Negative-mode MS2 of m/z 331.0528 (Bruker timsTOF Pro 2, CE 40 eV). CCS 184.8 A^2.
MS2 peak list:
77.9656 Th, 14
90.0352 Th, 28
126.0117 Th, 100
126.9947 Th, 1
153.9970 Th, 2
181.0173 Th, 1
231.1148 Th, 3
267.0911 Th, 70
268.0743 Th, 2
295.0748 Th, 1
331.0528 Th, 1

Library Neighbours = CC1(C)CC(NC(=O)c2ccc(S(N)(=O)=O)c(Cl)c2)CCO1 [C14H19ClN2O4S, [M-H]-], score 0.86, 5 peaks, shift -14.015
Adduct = [M-H]-
Neutral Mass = 332.0598
Formula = C13H17ClN2O4S
Precursor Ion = C13H16ClN2O4S-
Smiles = C(=O)(NCC1CCCOC1)c1ccc(S(N)(=O)=O)c(Cl)c1
